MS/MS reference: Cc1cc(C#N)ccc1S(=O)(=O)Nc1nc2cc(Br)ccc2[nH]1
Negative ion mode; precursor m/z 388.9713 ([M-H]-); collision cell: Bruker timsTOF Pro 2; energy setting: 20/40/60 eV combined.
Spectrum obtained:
Weak (≤ 5 %): [307.9822]
Medium (5–30 %): [78.9185 [Br-], 116.0501 [C8H6N-], 132.0451, 180.0125 [C8H6NO2S-], 208.9594]
Strong (> 30 %): [325.0097, 388.9707 [C15H10BrN4O2S-]]
Collision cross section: 179.3
